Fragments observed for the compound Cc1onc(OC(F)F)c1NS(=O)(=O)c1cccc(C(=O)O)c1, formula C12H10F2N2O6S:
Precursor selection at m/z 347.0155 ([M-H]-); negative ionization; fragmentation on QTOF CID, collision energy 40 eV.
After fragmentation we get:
102.034 9
121.029 100 C7H5O2-
137.023 2
139.994 11 C6H4O2S-
141.001 31 C6H5O2S-
146.025 2
165.997 7 C7H4NO2S-
184.991 71 C7H5O4S-
Ion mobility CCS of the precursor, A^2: 174.3
